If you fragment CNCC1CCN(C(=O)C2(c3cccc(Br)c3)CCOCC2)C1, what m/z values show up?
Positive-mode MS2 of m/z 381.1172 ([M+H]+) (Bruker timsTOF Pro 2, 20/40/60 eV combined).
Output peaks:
strong (>30%): 239.007 [C11H12BrO+] 381.119 [C18H26BrN2O2+]
medium (5-30%): 104.063 116.062 129.071 [C10H9+] 130.078 [C10H10+] 142.078 [C11H10+] 168.965 [C7H6Br+] 182.981 [C8H8Br+] 194.981 [C9H8Br+] 208.996 [C10H10Br+] 220.997 [C11H10Br+]
weak (<5%): 83.049 [C5H7O+] 115.055 115.124 [C6H15N2+] 141.071 [C11H9+] 160.089 [C11H12O+] 180.965 [C8H6Br+]
